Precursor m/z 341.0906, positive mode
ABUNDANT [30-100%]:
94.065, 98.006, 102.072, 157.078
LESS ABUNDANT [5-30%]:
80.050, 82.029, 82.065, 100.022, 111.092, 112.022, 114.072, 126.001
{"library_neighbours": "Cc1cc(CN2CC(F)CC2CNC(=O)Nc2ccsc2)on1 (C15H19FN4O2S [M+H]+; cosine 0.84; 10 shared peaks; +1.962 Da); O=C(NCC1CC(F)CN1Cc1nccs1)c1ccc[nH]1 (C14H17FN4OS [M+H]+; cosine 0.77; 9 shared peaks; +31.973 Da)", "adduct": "[M+H]+", "neutral_mass": "340.0828", "formula": "C14H17FN4OS2", "groups": "tertiary amine; urea; pyrrolidine; thiophene; thiazole", "smiles": "O=C(NCC1CC(F)CN1Cc1nccs1)Nc1ccsc1", "name": "3-{[(2S,4S)-4-fluoro-1-[(1,3-thiazol-2-yl)methyl]pyrrolidin-2-yl]methyl}-1-(thiophen-3-yl)urea", "instrument": "Bruker timsTOF Pro 2", "collision_energy": "60 eV", "ccs": "173.8"}
